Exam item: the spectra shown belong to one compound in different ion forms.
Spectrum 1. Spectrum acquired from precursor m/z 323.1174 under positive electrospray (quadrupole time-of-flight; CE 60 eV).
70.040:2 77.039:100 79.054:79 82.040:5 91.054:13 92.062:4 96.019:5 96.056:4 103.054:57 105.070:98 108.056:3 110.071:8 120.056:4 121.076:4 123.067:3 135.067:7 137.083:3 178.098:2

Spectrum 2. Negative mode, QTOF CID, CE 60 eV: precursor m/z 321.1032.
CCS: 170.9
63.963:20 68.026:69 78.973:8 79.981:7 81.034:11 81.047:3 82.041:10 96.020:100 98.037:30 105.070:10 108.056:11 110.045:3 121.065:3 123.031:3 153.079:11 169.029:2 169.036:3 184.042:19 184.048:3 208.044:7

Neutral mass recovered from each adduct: 322.1101 from 323.1174 as [M+H]+, 322.1105 from 321.1032 as [M-H]-.
MolecularFormula:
C14H18N4O3S
Peak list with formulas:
from the [M+H]+ precursor, 110.071 C5H8N3+, 105.070 C8H9+, 103.054 C8H7+, 91.054 C7H7+, 77.039 C6H5+
SMILES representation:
Cc1ccc(S(=O)(=O)NC2CCOC2c2ncn[nH]2)c(C)c1
